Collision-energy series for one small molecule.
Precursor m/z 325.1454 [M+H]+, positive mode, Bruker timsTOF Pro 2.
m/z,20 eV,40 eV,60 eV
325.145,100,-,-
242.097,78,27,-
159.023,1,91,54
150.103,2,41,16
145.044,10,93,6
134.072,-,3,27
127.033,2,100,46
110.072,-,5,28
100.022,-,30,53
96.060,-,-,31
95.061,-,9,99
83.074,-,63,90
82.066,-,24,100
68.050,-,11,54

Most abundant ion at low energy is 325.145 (C13H21N6O2S+); at high energy it is 82.066 (C5H8N+).
Which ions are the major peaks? 242.097 C10H16N3O2S+; 150.103 C8H12N3+; 134.072 C7H8N3+; 110.072 C5H8N3+; 100.022 C4H6NS+; 95.061 C5H7N2+; 83.074 C5H9N+; 82.066 C5H8N+. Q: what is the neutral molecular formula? C13H20N6O2S. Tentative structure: CCn1cnc(S(=O)(=O)N2CCCCC2c2n[nH]c(C)n2)c1. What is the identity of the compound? 1-[(1-ethyl-1H-imidazol-4-yl)sulfonyl]-2-(5-methyl-1H-1,2,4-triazol-3-yl)piperidine.
